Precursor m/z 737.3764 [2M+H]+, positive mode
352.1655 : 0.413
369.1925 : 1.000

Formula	C20H24N4O3
Precursor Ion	C40H49N8O6+
Smiles	NC(=O)c1ccc(NC(=O)c2coc(C3CCC3)n2)cc1N1CCCCC1
Name	N-[4-carbamoyl-3-(piperidin-1-yl)phenyl]-2-cyclobutyl-1,3-oxazole-4-carboxamide
Instrument	Bruker timsTOF Pro 2
Collision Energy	20 eV
Ccs	280.6
